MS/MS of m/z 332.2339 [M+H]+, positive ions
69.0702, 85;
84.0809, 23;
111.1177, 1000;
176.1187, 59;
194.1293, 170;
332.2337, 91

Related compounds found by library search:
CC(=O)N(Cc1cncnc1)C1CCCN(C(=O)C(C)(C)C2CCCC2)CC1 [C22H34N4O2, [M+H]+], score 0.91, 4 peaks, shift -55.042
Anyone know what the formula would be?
C19H29N3O2
Q: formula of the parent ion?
C19H30N3O2+
What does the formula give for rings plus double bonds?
7
Which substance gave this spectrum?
N-[1-(2-cyclopentyl-2-methylpropanoyl)piperidin-4-yl]-1H-pyrrole-2-carboxamide
Propose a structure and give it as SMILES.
C1(C(C)(C)C(=O)N2CCC(NC(=O)c3ccc[nH]3)CC2)CCCC1
Instrument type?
Bruker timsTOF Pro 2
Which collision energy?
20 eV
Collision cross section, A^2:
181.6
